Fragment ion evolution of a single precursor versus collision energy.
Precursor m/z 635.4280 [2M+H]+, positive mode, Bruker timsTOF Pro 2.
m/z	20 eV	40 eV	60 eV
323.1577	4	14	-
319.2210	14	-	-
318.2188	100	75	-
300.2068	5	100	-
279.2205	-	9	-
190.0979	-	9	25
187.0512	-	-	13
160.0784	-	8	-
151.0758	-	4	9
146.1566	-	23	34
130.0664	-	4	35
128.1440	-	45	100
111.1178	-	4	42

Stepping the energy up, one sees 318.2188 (C18H28N3O2+) lose its lead to 128.1440 (C8H18N+).
1. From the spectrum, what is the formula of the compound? C18H27N3O2
2. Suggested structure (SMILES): CC(NC(=O)NCC(C)(C)C(O)C(C)C)c1cccc(C#N)c1
